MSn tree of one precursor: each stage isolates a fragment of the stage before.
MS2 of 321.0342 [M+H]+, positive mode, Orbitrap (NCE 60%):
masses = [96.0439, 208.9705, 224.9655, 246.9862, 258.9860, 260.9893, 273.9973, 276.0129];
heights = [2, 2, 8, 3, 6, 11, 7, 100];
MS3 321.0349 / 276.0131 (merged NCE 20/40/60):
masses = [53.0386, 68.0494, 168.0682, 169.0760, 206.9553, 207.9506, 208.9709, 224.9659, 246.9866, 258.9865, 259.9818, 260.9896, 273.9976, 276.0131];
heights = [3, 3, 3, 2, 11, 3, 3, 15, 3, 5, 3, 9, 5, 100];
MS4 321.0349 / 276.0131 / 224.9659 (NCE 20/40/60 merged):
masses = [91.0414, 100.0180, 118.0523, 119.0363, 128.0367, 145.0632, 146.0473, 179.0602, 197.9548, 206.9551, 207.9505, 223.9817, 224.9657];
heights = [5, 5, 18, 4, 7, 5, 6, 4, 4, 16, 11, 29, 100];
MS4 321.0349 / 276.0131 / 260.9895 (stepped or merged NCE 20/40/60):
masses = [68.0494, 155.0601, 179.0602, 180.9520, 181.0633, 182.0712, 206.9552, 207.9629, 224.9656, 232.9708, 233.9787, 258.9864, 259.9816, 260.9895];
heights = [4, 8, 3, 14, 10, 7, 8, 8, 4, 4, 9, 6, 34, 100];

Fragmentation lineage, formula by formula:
C13H14BrN4O+, minus CH3NO gives C12H11BrN3+, minus CH3 gives C11H8BrN3+
{"formula": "C13H13BrN4O", "smiles": "NC(=O)C1CCCN1c1ncc2cc(Br)ccc2n1"}
